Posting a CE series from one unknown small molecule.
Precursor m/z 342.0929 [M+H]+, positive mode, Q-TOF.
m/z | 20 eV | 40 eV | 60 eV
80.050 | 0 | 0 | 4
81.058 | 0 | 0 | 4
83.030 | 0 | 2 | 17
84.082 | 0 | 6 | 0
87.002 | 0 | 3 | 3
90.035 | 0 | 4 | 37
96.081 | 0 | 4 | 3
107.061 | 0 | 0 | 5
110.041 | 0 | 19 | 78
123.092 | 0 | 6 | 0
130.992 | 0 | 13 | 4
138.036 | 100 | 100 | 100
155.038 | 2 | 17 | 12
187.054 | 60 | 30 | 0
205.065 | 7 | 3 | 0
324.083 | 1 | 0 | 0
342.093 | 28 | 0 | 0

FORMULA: C14H16FN3O4S
SMILES: CC(C)Cn1cnc(S(=O)(=O)Nc2ccc(C(=O)O)cc2F)c1
NAME: 3-fluoro-4-[1-(2-methylpropyl)-1H-imidazole-4-sulfonamido]benzoic acid
